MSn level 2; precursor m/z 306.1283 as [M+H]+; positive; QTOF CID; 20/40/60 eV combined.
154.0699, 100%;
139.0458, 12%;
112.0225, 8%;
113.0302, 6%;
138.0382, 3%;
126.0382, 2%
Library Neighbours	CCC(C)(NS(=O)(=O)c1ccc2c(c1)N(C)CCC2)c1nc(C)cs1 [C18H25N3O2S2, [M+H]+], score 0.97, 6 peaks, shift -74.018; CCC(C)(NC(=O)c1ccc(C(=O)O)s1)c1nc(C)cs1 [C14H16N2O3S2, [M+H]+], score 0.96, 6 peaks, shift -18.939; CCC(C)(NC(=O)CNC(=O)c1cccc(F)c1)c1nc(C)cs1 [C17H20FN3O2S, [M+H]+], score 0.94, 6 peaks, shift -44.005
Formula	C15H19N3O2S
Fragments	154.0699 C8H12NS+, 139.0458 C7H9NS+, 138.0382 C7H8NS+
Rdbe	8
Groups	amide, thiazole
Smiles	CCC(C)(NC(=O)c1cc(C2CC2)on1)c1nc(C)cs1
